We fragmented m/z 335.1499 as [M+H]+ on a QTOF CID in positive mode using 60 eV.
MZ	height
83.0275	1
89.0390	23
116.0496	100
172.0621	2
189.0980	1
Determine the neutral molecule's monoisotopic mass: 334.1430
Possible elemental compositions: C19H18N4O2 (-1.1 ppm), C13H24Cl2N6 (-4.0 ppm), C8H24Cl2N8O2 (+8.1 ppm); 55 CHNOPSFCl formulas within 10 ppm
Assigned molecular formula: C19H18N4O2
List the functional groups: methoxy; tertiary amine; nitrile; benzene ring
Structural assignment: COc1ccccc1-c1noc(CN(C)Cc2ccc(C#N)cc2)n1
